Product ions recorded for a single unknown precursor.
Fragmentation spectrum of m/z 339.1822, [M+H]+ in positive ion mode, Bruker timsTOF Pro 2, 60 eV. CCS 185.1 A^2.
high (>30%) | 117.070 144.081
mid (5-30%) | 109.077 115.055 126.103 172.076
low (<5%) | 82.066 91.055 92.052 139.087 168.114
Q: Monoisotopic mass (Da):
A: 338.1743
Q: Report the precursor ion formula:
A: C19H23N4O2+
Q: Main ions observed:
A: 172.076 C11H10NO+, 144.081 C10H10N+, 126.103 C6H12N3+
Q: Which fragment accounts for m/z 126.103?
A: C6H12N3+
Q: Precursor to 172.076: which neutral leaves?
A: C8H13N3O
Q: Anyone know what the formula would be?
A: C19H22N4O2
Q: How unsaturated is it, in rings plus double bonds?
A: 11
Q: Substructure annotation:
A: amide; benzene ring; indole; piperidine
Q: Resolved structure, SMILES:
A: c1(C)cc(C)c2cc(C(=O)N3CCCC(c4noc(C)n4)C3)[nH]c2c1
